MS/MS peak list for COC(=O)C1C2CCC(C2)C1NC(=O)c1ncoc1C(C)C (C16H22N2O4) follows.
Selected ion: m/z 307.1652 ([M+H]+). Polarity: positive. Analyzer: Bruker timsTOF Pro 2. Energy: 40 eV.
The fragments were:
0-5%:
91.0552 [C7H7+], 82.0661 [C5H8N+], 77.0400 [C6H5+]
5-30%:
93.0712 [C7H9+]
30-100%:
138.0558 [C7H8NO2+], 121.0656 [C8H9O+], 93.0346 [C6H5O+]
